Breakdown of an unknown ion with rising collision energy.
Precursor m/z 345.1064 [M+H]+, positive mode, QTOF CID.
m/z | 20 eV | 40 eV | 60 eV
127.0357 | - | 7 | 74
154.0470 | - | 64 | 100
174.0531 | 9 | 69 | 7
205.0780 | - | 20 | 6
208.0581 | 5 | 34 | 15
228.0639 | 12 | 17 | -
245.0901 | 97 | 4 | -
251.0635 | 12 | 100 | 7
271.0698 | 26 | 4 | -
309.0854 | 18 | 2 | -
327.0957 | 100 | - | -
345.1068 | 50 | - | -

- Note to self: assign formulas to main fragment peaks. 327.0957 C15H14F3N2O3+, 309.0854 C15H12F3N2O2+, 271.0698 C12H10F3N2O2+, 245.0901 C11H12F3N2O+, 228.0639 C11H9F3NO+, 174.0531 C8H7F3N+, 127.0357 C7H5F2+
- Which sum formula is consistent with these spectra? C15H15F3N2O4
- Annotated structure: CC(C(=O)O)C(=O)NC1CCN(c2ccccc2C(F)(F)F)C1=O
